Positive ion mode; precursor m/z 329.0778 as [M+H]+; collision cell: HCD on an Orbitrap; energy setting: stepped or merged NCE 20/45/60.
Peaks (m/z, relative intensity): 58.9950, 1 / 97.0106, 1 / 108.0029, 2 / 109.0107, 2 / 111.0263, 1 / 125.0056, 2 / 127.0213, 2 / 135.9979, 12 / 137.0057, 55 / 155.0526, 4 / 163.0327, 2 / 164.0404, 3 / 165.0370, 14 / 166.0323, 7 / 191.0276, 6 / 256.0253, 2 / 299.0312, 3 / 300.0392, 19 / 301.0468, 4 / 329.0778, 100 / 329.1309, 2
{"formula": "C17H16N2OS2", "smiles": "CCSc1cccc(C(=O)Nc2ccc3nc(C)sc3c2)c1"}
